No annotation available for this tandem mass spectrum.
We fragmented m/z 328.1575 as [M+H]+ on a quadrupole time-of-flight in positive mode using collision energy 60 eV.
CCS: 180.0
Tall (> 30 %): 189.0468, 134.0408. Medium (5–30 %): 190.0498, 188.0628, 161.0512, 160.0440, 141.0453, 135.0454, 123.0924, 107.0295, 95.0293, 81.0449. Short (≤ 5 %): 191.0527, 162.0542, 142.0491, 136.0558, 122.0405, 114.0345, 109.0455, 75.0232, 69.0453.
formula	C17H18FN5O
smiles	Fc1ccc(-n2ccc(C(=O)NCC(C)Cn3cccn3)n2)cc1
name	1-(4-fluorophenyl)-N-[2-methyl-3-(1H-pyrazol-1-yl)propyl]-1H-pyrazole-3-carboxamide
